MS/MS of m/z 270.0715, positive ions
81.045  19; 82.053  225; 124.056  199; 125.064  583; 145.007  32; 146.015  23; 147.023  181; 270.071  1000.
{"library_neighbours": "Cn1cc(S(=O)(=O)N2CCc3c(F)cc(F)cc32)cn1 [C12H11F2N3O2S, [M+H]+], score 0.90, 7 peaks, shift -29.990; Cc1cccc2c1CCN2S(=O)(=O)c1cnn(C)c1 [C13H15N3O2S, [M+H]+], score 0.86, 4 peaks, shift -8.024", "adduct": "[M+H]+", "neutral_mass": "269.0634", "formula": "C11H12FN3O2S", "smiles": "Cc1cc(F)ccc1NS(=O)(=O)c1cnn(C)c1", "name": "N-(4-fluoro-2-methylphenyl)-1-methyl-1H-pyrazole-4-sulfonamide", "instrument": "Bruker timsTOF Pro 2", "collision_energy": "20 eV", "ccs": "162.5"}
